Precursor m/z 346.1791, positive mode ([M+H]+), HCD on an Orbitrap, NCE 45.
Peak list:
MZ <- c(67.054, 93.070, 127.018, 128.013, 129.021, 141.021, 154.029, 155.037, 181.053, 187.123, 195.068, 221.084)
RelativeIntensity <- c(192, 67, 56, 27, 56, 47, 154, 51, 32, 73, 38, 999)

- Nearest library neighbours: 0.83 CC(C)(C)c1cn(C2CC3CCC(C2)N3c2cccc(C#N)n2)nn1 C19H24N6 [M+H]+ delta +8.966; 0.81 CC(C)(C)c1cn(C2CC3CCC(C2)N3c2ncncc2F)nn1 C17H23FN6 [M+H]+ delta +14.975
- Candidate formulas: C18H24ClN5 (-0.6 ppm), C13H21F2N7O2 (-1.9 ppm), C15H24F5NO2 (-2.6 ppm); 23 CHNOPSFCl formulas within 5 ppm
- Identify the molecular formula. C18H24ClN5
- Double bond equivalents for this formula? 9
- Putative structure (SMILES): CC(C)(C)c1cn(C2CC3CCC(C2)N3c2ccncc2Cl)nn1
